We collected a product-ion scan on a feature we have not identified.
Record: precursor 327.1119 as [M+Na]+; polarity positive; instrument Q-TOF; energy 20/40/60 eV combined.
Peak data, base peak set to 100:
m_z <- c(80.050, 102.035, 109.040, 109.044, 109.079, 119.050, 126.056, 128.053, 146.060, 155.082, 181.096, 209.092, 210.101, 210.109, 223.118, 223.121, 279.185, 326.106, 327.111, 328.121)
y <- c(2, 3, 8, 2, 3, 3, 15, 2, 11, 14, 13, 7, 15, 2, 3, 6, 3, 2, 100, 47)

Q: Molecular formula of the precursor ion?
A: C16H17FN2NaO3+
Q: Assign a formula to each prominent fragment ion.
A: 210.101 C10H14N2O3+, 209.092 C10H13N2O3+, 146.060 C9H8NO+, 109.040 C5H5N2O+
Q: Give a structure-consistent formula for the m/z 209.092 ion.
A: C10H13N2O3+
Q: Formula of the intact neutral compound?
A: C16H17FN2O3
Q: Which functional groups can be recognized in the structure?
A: amide, benzene ring, pyridine, aryl fluoride
Q: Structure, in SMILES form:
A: CC(CNC(=O)c1ccn(C)c(=O)c1)Oc1ccccc1F
